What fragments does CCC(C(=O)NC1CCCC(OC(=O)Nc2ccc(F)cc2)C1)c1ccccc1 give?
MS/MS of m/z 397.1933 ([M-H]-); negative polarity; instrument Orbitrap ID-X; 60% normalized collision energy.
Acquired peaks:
idx | Mass | I [%] | assignment
1 | 41.998 | 100 | CNO-
2 | 110.041 | 4 | C6H5FN-
3 | 117.071 | 16 | C9H9-
4 | 119.087 | 3 | C9H11-
5 | 140.072 | 19 | C7H10NO2-
6 | 260.166 | 5 | 
